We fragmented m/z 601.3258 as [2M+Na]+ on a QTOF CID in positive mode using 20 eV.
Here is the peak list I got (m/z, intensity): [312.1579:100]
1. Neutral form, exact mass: 289.1678
2. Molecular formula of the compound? C17H23NO3
3. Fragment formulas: 312.1579 C17H23NNaO3+
